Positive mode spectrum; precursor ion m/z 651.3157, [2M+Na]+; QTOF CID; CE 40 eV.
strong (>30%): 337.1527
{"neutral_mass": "314.1630", "formula": "C18H22N2O3", "fragments": "337.1527 C18H22N2NaO3+"}
